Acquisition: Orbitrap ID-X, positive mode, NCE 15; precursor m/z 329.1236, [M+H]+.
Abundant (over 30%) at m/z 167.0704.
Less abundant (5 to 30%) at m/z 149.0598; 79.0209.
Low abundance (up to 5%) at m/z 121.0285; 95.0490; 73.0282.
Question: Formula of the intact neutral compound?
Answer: C15H20O8
Question: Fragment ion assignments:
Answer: 167.0704 C9H11O3+, 149.0598 C9H9O2+
Question: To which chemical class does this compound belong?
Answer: Lipids and lipid-like molecules > Fatty Acyls > Fatty acyl glycosides
Question: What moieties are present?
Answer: ketone, phenol, alcohol, glycoside, benzene ring
Question: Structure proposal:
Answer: OCC1OC(OCCC(=O)c2ccc(O)cc2)C(O)C(O)C1O
Question: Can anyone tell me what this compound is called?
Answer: 1-(4-hydroxyphenyl)-3-[(2R,3R,4S,5S,6R)-3,4,5-trihydroxy-6-(hydroxymethyl)oxan-2-yl]oxypropan-1-one
Question: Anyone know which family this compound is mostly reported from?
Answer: Pinaceae
